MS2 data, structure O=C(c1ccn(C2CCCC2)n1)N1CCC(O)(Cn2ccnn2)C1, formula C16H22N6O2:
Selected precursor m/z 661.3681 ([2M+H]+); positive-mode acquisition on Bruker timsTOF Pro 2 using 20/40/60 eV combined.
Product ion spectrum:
331.189 100 C16H23N6O2+
303.181 3
164.081 5 C8H10N3O+
163.092 2
163.087 15 C9H11N2O+
95.022 3 C4H3N2O+
82.064 3 C5H8N+
